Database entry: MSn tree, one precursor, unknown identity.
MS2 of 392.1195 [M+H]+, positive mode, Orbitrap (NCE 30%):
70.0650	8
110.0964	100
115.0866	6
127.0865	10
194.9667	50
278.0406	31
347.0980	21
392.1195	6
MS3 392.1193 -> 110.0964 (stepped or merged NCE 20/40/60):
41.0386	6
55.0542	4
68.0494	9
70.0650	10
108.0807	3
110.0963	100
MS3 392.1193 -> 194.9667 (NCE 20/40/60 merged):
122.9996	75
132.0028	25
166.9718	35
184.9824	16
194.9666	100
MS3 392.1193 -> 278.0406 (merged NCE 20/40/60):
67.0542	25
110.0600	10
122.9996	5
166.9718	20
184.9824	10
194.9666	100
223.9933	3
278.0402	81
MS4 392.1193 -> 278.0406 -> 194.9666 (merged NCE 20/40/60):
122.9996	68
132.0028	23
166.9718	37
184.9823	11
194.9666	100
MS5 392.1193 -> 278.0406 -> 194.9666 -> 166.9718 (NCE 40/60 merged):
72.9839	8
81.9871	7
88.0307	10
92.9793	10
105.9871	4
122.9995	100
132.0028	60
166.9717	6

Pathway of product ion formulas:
C19H23ClN3O2S+ -(C12H11ClN2O2S)-> C7H12N+
C19H23ClN3O2S+ -(C10H19N3O)-> C9H4ClOS+
C19H23ClN3O2S+ -(C5H10N2O)-> C14H13ClNOS+ -(C5H9N)-> C9H4ClOS+ -(CO)-> C8H4ClS+
FORMULA: C19H22ClN3O2S
SMILES: NC(=O)C1CCCN1C1CCN(C(=O)c2cc3c(Cl)cccc3s2)CC1
